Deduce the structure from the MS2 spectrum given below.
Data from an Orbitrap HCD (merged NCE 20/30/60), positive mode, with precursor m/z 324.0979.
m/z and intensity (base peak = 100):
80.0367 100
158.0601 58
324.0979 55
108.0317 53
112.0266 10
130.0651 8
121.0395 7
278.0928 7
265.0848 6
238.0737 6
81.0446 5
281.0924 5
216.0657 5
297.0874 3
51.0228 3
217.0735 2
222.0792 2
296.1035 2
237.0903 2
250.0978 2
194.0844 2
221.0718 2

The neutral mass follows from [M+H]+ as 324.0979 - 1.0073 = 323.0906 Da.
5 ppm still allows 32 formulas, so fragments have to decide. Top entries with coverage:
C17H13N3O4 +0.1 ppm, 100%
C12H14ClN7O2 +2.7 ppm, 99%
C11H14N7O3P +3.2 ppm, 99%
Of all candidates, C17H13N3O4 explains the product ions best (+0.1 ppm, RDBE 13).
Explained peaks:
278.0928 C16H12N3O2+, loss of formic acid (or H2O + CO) (CH2O2)
216.0657 C12H10NO3+, loss of C5H4N2O
158.0601 C10H8NO+, loss of C7H6N2O3
130.0651 C9H8N+, loss of C8H6N2O4
108.0317 C5H4N2O+, loss of C12H10NO3
81.0446 C4H5N2+, loss of C13H9NO4
80.0367 C4H4N2+, loss of C13H10NO4
Compound: O=C(O)COc1ccc(NC(=O)c2ccnnc2)c2ccccc12; Formula: C17H13N3O4
